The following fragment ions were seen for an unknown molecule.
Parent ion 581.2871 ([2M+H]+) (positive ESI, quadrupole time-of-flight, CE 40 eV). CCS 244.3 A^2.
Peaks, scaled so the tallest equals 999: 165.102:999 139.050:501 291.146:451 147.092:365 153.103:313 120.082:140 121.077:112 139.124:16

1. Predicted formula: C14H18N4O3
2. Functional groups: amide, pyrazole
3. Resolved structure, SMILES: Cc1ocnc1C(=O)NCC1CCCOC1c1cn[nH]c1
4. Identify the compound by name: rac-5-methyl-N-{[(2R,3S)-2-(1H-pyrazol-4-yl)oxan-3-yl]methyl}-1,3-oxazole-4-carboxamide
